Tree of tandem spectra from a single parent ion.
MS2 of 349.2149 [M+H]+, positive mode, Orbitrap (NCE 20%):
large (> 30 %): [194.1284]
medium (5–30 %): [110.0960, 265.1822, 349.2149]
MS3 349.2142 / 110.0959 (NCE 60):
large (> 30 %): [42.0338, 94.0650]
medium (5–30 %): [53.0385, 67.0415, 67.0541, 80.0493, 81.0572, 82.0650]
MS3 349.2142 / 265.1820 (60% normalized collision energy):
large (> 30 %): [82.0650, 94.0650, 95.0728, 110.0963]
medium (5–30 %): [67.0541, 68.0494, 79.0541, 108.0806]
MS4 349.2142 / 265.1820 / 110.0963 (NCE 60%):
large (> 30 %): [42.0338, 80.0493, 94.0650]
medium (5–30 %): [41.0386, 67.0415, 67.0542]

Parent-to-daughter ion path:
C17H26FN6O+, minus C10H14FN5O gives C7H12N+
C17H26FN6O+, minus C3H4N2O gives C14H22FN4+, minus C7H10FN3 gives C7H12N+
- Predicted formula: C17H25FN6O
- Please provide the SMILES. C1CN(Cc2noc(C)n2)CCC1CN(C)c1ncnc(CC)c1F
